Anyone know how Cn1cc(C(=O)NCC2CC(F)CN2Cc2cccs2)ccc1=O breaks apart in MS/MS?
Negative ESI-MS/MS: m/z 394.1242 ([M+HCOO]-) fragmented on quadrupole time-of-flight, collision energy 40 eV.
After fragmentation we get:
Major, >30%: 151.051 [C7H7N2O2-]; 328.113 [C17H18N3O2S-]. Moderate, 5-30%: 82.997; 108.046 [C6H6NO-]; 164.055; 177.067 [C9H9N2O2-]. Minor, <5%: 97.011 [C5H5S-]; 112.023 [C5H6NS-].
CCS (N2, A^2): 193.7
